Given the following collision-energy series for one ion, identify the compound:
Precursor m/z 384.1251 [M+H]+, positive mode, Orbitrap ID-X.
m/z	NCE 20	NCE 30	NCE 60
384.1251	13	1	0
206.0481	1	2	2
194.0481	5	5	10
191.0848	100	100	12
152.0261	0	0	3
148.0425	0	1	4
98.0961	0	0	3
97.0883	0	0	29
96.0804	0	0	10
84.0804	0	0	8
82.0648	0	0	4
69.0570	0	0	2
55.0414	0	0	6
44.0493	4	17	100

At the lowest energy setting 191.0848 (C7H15N2O2S+) is the base peak; at the highest, 44.0493 (C2H6N+) is.
Exercise: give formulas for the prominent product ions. 191.0848 C7H15N2O2S+; 97.0883 C6H11N+; 44.0493 C2H6N+
Formula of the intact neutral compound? C16H22ClN5O2S
Write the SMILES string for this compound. CNS(=O)(=O)C1CCN(Cc2nnc(-c3ccc(Cl)cc3)n2C)CC1
